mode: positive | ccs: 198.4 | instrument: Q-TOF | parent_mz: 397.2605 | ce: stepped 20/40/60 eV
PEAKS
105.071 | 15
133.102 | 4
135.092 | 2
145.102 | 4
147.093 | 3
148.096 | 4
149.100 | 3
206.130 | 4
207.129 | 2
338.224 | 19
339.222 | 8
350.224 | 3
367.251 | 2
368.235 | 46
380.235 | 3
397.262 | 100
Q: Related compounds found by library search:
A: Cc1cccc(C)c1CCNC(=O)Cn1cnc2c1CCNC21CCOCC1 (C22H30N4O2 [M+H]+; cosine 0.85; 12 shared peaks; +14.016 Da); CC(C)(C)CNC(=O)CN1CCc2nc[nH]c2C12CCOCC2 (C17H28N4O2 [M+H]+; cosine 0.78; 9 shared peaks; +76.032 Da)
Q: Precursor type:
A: [M+H]+
Q: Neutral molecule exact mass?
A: 396.2525
Q: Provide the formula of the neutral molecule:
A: C23H32N4O2
Q: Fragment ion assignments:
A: 368.235 C22H30N3O2+, 339.222 C20H27N4O+, 338.224 C21H28N3O+, 206.130 C11H16N3O+, 105.071 C8H9+
Q: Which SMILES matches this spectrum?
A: C(=O)(Cn1cnc2c1CCNC21CCOCC1)N(C)C(C)Cc1ccccc1C
